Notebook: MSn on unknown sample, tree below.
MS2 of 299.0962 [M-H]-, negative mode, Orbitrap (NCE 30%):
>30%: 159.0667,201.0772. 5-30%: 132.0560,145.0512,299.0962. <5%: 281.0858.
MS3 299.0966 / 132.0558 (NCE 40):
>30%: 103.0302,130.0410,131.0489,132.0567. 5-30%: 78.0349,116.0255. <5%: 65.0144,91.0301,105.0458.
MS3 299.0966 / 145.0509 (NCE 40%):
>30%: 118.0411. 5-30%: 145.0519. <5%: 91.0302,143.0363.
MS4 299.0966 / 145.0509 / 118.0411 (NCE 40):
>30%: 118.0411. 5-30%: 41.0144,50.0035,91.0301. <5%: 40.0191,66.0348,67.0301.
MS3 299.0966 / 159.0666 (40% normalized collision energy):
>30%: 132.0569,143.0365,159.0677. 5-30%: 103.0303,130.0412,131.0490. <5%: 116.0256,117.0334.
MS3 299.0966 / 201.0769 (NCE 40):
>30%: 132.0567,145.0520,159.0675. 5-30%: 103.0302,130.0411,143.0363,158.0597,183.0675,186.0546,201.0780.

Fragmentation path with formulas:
C15H15N4OS-, minus C8H9NOS gives C7H6N3-
C15H15N4OS-, minus C8H10OS gives C7H5N4-, minus CHN gives C6H4N3-
C15H15N4OS-, minus C7H8OS gives C8H7N4-
C15H15N4OS-, minus C5H6S gives C10H9N4O-
1. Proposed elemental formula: C15H16N4OS
2. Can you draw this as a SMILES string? CC(O)(CNc1ncnc2cnccc12)Cc1ccsc1
